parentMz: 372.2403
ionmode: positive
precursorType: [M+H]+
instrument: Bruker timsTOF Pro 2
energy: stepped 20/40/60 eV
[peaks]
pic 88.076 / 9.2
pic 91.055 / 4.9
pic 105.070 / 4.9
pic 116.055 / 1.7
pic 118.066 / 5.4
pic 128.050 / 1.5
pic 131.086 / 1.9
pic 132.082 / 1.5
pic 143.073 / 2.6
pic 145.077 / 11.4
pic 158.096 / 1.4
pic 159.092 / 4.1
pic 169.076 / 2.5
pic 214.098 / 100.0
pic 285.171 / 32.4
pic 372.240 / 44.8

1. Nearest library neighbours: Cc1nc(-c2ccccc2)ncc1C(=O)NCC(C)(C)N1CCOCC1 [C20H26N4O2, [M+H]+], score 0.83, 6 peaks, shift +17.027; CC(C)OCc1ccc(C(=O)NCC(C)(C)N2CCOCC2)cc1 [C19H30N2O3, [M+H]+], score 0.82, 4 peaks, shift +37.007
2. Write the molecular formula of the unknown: C20H29N5O2
3. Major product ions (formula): 285.171 C16H21N4O+, 214.098 C12H12N3O+, 88.076 C4H10NO+
4. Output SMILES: Cc1ccc(-n2nc(C)c(C(=O)NCC(C)(C)N3CCOCC3)n2)c(C)c1
